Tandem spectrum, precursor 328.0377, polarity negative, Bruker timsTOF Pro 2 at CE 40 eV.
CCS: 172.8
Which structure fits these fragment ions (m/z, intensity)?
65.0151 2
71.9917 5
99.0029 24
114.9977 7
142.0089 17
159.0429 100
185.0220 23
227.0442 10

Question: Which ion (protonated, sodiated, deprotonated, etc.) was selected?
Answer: [M-H]-
Question: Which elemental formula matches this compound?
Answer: C13H10F3N3O2S
Question: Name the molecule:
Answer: 2-{2-[3-(trifluoromethyl)phenyl]acetamido}-1,3-thiazole-4-carboxamide
Question: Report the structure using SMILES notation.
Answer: NC(=O)c1csc(NC(=O)Cc2cccc(C(F)(F)F)c2)n1
